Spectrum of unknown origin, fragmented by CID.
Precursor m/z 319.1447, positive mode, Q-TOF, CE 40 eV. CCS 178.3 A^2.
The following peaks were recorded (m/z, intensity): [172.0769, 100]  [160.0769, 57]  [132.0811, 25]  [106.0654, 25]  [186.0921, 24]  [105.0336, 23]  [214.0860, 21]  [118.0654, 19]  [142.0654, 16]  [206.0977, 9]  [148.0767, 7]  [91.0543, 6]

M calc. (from [M+H-CH3OH]+): 319.1447 + 31.0189 = 350.1636 Da
For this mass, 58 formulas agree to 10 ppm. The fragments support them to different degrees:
C14H22N8OS -0.3 ppm, 97%
C21H22N2O3 +1.7 ppm, 100%
C11H20F2N8O3 +2.8 ppm, 100%
C15H23N6O2P +4.6 ppm, 100%
C14H19FN8O2 +6.1 ppm, 100%
Tie-break: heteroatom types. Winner C21H22N2O3 (+1.7 ppm, RDBE 12); runner-up C11H20F2N8O3 needs more element kinds.
Major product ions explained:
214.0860 C13H12NO2+, loss of C7H7N
186.0921 C12H12NO+, loss of C8H7NO
172.0769 C11H10NO+, loss of C9H9NO
160.0769 C10H10NO+, loss of C10H9NO
132.0811 C9H10N+, loss of C11H9NO2
106.0654 C7H8N+, loss of C13H11NO2
105.0336 C7H5O+, loss of C13H14N2O
Fragmentation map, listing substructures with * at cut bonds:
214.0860 *C(=O)CCCc1ncc(-c2ccccc2)o1
186.0921 *CCCc1ncc(-c2ccccc2)o1
172.0769 *CCc1ncc(-c2ccccc2)o1
160.0769 *Cc1ncc(-c2ccccc2)o1
Formula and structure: C21H22N2O3; COCc1ccccc1NC(=O)CCCc1ncc(-c2ccccc2)o1
